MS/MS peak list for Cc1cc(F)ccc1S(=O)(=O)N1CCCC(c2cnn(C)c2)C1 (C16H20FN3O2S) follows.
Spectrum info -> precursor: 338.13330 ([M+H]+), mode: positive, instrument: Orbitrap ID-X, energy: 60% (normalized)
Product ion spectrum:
(173.00671 342) (149.10714 127) (147.09147 73) (137.10715 129) (137.05075 342) (135.09140 51) (133.07577 176) (127.05506 103) (125.03940 173) (122.08359 107) (121.07579 132) (109.07571 266) (109.04452 999) (108.08051 34) (107.06002 37) (95.06003 763) (94.06479 68) (83.06004 101) (83.02876 37) (70.06479 123)
